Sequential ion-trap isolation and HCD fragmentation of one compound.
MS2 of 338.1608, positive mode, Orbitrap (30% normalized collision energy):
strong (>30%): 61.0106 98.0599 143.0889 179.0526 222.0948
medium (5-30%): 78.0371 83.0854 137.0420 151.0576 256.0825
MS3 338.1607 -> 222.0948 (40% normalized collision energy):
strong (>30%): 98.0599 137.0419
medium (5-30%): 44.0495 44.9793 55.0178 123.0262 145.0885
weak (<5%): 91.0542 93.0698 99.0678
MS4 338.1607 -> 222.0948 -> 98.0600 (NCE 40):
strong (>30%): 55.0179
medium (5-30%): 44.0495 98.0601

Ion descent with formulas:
C18H28NOS2+ -(C6H12S)-> C12H16NOS+ -(C7H8S)-> C5H8NO+
Q: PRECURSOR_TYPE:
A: [M+H]+
Q: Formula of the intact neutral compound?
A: C18H27NOS2
Q: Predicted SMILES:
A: Cc1ccc(SCCC(=O)NCCSC2CCCCC2)cc1
